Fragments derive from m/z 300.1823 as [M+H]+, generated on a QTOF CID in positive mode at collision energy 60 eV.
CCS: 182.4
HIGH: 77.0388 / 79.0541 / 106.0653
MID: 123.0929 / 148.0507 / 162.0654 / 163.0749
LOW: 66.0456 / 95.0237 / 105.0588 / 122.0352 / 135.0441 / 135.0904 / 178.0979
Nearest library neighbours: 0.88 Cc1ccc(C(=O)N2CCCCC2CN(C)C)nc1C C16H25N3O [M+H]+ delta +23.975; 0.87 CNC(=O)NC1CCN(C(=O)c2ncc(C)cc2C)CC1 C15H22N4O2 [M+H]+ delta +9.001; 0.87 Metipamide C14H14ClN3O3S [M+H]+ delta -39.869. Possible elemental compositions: C16H21N5O (+1.4 ppm), C8H25N7O3S (+3.6 ppm), C13H27F2NO2S (+6.6 ppm); 17 CHNOPSFCl formulas within 10 ppm. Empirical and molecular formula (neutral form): C16H21N5O. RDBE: 9. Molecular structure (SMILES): n1cc(NC(=O)NCc2cccc(C)n2)cnc1C(C)(C)C.
